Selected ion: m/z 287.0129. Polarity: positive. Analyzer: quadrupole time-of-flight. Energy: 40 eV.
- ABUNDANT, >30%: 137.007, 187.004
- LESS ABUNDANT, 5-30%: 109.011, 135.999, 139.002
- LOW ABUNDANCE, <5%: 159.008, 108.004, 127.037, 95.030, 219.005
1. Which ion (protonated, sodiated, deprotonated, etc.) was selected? [M+H]+
2. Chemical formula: C11H8F2N2OS2
3. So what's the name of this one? 4-[(difluoromethyl)sulfanyl]-N-(1,3-thiazol-2-yl)benzamide
4. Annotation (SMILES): O=C(Nc1nccs1)c1ccc(SC(F)F)cc1
